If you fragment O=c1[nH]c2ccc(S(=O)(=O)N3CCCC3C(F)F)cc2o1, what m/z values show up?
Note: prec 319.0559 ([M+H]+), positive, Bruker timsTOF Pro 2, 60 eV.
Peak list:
78.0339 84 C5H4N+
80.0130 5
80.0312 11 C2H4F2N+
102.0721 2 C5H9FN+
106.0289 100 C6H4NO+
120.0615 7 C5H8F2N+
122.0776 28 C5H10F2N+
134.0242 22 C7H4NO2+
162.0294 4
